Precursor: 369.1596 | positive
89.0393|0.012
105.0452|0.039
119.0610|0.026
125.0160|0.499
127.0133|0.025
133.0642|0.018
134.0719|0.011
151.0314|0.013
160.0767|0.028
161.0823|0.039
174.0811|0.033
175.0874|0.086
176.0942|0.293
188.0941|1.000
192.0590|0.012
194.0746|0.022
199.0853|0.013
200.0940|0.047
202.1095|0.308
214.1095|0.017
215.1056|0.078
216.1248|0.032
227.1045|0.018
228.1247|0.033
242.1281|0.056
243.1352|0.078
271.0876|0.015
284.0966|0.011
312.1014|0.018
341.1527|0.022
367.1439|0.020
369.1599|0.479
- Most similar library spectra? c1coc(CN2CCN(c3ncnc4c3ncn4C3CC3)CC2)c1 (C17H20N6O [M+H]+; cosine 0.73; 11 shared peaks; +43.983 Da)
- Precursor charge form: [M+H]+
- Exact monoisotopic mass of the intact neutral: 368.1516
- Possible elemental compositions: C19H21ClN6 (+1.9 ppm), C15H26ClFN2O5 (+2.4 ppm), C23H25ClO2 (-5.4 ppm); 81 CHNOPSFCl formulas within 10 ppm
- What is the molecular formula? C19H21ClN6
- What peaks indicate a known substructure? 125.0160 = chlorobenzyl
- Which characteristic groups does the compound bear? tertiary amine, benzene ring, pyridine, piperazine, aryl chloride
- Can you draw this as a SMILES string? Cn1c(-c2ccccn2)nnc1N1CCN(Cc2cccc(Cl)c2)CC1
- MS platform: Bruker timsTOF Pro 2
- Collision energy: 40 eV
- Collision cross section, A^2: 192.7
